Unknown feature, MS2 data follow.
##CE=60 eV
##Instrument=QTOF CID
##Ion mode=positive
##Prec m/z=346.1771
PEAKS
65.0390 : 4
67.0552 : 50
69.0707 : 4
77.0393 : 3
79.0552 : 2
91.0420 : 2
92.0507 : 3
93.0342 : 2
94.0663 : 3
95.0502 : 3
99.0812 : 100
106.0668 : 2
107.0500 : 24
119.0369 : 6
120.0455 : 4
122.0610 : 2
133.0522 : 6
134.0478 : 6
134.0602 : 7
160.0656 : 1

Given [M+H]+, one obtains M = 346.1771 - 1.0073 = 345.1698 Da.
48 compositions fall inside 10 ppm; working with C18H23N3O4 (+2.8 ppm; RDBE 9).
Observed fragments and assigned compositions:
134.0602 C8H8NO+, loss of C10H16N2O3
134.0478 C7H6N2O+, loss of C11H18NO3
107.0500 C7H7O+, loss of C11H17N3O3
99.0812 C6H11O+, loss of C12H13N3O3
67.0552 C5H7+, loss of C13H17N3O4
Give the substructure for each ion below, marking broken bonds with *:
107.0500 *c1ccccc1OC
99.0812 *C1(COC)CCC1
67.0552 *CC1(*)CCC1
On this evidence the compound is 1-(methoxymethyl)-N-{1-[3-(2-methoxyphenyl)-1,2,4-oxadiazol-5-yl]ethyl}cyclobutane-1-carboxamide (C18H23N3O4), SMILES n1oc(C(C)NC(=O)C2(COC)CCC2)nc1-c1ccccc1OC.
